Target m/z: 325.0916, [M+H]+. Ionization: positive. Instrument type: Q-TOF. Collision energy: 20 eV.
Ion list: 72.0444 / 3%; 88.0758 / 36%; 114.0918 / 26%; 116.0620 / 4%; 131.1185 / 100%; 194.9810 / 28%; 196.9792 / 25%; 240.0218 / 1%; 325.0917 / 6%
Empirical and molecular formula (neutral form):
C15H21BrN2O
Any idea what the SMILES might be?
C(C(=O)N(C)C)C(C)NC1CCc2c(Br)cccc21
